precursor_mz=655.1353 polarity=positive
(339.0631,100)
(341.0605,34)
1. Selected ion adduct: [2M+Na]+
2. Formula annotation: C15H13ClN4O2
3. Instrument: Bruker timsTOF Pro 2
4. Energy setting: 40 eV
5. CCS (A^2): 232.4
